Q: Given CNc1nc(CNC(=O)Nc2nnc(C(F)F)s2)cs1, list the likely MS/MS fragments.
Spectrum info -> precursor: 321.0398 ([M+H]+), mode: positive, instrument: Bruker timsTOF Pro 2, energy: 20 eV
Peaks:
mz: [321.0386, 172.0347, 170.0385, 144.0594, 129.0285, 127.0329]
i: [6, 5, 100, 20, 3, 63]
Collision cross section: 168.3
